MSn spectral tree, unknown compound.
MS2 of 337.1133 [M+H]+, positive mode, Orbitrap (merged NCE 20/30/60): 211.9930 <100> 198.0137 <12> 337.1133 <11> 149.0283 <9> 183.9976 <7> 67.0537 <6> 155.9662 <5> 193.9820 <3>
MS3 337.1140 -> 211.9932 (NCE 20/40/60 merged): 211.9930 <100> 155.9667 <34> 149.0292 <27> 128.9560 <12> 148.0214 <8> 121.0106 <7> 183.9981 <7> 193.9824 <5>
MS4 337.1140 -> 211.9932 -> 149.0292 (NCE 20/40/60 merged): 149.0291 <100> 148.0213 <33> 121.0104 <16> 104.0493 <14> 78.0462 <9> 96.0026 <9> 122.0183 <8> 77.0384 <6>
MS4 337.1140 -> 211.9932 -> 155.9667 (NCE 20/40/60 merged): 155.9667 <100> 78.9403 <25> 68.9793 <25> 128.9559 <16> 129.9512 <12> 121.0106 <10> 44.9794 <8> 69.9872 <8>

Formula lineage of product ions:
C17H22ClN2OS+ -(C8H15N)-> C9H7ClNOS+ -(CClO)-> C8H7NS+
C17H22ClN2OS+ -(C8H15N)-> C9H7ClNOS+ -(C3H4O)-> C6H3ClNS+
1. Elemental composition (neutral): C17H21ClN2OS
2. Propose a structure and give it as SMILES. CCn1c(C(=O)NCCC2=CCCCC2)cc2sc(Cl)cc21
3. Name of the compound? 2-CHLORO-N-[2-(CYCLOHEX-1-EN-1-YL)ETHYL]-4-ETHYL-4H-THIENO[3,2-B]PYRROLE-5-CARBOXAMIDE
